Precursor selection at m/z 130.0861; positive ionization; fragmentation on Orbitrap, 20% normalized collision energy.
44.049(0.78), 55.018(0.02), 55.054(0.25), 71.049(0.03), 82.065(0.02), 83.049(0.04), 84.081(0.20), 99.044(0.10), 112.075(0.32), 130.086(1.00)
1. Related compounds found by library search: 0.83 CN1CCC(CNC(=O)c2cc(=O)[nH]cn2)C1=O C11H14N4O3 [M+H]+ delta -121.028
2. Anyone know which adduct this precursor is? [M+H]+
3. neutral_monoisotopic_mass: 129.0790
4. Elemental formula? C6H11NO2
5. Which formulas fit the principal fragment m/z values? 112.075 C6H10NO+, 99.044 C5H7O2+, 84.081 C5H10N+, 83.049 C5H7O+, 55.054 C4H7+, 44.049 C2H6N+
6. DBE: 2
7. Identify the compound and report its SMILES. CN1CC(CC(=O)O)C1
